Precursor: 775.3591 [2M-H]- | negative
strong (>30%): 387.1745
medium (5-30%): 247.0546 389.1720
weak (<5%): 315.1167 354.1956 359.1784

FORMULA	C21H28N2O3S
PRECURSOR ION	C42H55N4O6S2-
SMILES	C(=O)(c1ccc2c(c1)NC(=O)CS2)N(C)C1CC(OCC)C12CCCCC2
INSTRUMENT	Bruker timsTOF Pro 2
COLLISION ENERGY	60 eV
CCS	272.7
